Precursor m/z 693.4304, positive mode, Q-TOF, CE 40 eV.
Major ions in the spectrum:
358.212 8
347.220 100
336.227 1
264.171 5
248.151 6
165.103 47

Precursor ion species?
[2M+H]+
Which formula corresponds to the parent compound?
C17H26N6O2
Determine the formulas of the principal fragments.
264.171 C14H22N3O2+; 165.103 C9H13N2O+
Q: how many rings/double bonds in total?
8
Substructure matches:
amide; methoxy; pyrrolidine; pyrazole
Structure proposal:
n1cc(C(=O)N2CC(OC)CC2c2nncn2C)c(C)n1CC(C)C
